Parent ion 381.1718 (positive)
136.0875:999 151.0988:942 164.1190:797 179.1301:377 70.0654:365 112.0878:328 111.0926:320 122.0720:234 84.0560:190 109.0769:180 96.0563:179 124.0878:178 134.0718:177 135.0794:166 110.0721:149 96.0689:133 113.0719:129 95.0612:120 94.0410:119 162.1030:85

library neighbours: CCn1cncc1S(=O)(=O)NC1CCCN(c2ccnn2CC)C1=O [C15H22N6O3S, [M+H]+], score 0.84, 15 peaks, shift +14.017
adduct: [M+H]+
neutral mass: 380.1631
formula: C16H24N6O3S
smiles: c1[nH]c(C(C)C)nc1S(=O)(=O)NC1CCCN(c2ccnn2CC)C1=O
name: N-[1-(1-ethyl-1H-pyrazol-5-yl)-2-oxopiperidin-3-yl]-2-(propan-2-yl)-1H-imidazole-4-sulfonamide
instrument: Bruker timsTOF Pro 2
collision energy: 60 eV
ccs: 188.0
